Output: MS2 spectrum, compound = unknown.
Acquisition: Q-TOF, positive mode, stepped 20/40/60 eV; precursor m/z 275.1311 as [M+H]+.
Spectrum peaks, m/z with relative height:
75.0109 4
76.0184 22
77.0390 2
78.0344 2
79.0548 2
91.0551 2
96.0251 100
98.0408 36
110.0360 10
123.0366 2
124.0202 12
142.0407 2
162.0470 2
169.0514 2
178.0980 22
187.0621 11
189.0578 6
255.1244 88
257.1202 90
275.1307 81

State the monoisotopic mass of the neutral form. 274.1230
The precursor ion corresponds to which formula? C14H16FN4O+
Which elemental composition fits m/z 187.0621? C9H7N4O+
Molecular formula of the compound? C14H15FN4O
Unsaturation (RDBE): 9
Present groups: amide, pyridine, pyrazole, aryl fluoride
Report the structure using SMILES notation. O=C(Nc1cc(C2CCCC2)[nH]n1)c1ncccc1F
